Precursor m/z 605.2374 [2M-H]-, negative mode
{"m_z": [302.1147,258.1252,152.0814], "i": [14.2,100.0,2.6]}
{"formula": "C15H17N3O4", "smiles": "CCc1nn(C)cc1C(=O)N1CCc2occc2C1C(=O)O", "instrument": "Bruker timsTOF Pro 2", "collision_energy": "40 eV", "ccs": "241.1"}
